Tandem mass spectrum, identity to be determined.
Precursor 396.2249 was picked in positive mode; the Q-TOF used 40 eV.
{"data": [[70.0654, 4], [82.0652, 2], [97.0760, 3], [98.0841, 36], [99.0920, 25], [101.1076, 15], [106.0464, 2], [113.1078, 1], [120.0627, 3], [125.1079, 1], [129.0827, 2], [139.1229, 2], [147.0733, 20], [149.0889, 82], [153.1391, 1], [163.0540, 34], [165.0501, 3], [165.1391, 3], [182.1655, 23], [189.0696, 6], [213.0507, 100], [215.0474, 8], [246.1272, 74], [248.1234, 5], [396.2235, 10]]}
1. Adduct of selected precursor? [M+H]+
2. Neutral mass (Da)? 395.2167
3. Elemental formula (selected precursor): C16H32F2N5O2S+
4. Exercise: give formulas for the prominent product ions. 246.1272 C10H20N3O2S+; 213.0507 C6H11F2N2O2S+; 149.0889 C6H11F2N2+
5. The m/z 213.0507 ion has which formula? C6H11F2N2O2S+
6. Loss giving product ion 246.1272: C6H12F2N2
7. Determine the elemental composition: C16H31F2N5O2S
8. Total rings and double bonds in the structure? 3
9. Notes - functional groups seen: tertiary amine, sulfonamide, piperidine, piperazine
10. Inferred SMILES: CN1CCN(C2CCN(S(=O)(=O)N3CCN(CC(F)F)CC3)CC2)CC1
